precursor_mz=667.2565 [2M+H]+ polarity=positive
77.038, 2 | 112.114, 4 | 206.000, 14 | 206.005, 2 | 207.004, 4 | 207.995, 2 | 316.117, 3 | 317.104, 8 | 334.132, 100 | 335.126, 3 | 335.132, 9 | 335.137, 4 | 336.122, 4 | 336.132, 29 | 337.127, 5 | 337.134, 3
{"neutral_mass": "333.1244", "formula": "C17H20ClN3O2", "precursor_ion": "C34H41Cl2N6O4+", "smiles": "CC(N)C1CCCN(C(=O)c2ncoc2-c2ccccc2Cl)C1", "name": "1-{1-[5-(2-chlorophenyl)-1,3-oxazole-4-carbonyl]piperidin-3-yl}ethan-1-amine", "instrument": "Bruker timsTOF Pro 2", "collision_energy": "20/40/60 eV combined", "ccs": "249.5"}
